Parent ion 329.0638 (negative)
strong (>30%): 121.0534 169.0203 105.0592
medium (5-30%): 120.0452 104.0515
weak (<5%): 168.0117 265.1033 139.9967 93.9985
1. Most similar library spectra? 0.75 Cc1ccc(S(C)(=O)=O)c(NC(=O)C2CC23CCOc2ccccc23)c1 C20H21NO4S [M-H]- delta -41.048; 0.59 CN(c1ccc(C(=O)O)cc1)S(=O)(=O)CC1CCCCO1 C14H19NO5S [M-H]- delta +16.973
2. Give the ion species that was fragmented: [M-H]-
3. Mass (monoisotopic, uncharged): 330.0708
4. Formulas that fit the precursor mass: C13H18N2O4S2 (+0.8 ppm), C9H17F2N4O3PS (-4.9 ppm), C11H15FN6OS2 (-6.7 ppm), C11H21ClFN2O2PS (-7.0 ppm); 91 CHNOPSFCl formulas within 10 ppm
5. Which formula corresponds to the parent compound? C13H18N2O4S2
6. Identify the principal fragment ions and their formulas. 169.0203 C7H7NO2S-; 168.0117 C7H6NO2S-
7. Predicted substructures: sulfonamide, benzene ring
8. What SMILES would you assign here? CNS(=O)(=O)c1ccc(S(=O)(=O)N2CC=C(C)CC2)cc1
9. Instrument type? Bruker timsTOF Pro 2
10. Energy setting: 40 eV
11. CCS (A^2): 175.3
